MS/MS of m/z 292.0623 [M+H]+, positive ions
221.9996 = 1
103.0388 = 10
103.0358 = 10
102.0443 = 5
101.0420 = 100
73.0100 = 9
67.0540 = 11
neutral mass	291.0541
candidate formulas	C11H11F2NO6 (-1.4 ppm), C12H12F3NO2S (+3.2 ppm), C7H10F5N5S (-9.2 ppm), C12H10ClN5O2 (+9.3 ppm); 48 CHNOPSFCl formulas within 10 ppm
formula	C12H12F3NO2S
groups	amide; phenol; thioether; benzene ring; aryl fluoride
name	2,4,5-trifluoro-3-hydroxy-N-(thian-3-yl)benzamide
smiles	c1(F)cc(C(=O)NC2CCCSC2)c(F)c(O)c1F
instrument	Bruker timsTOF Pro 2
collision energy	60 eV
ccs	157.9
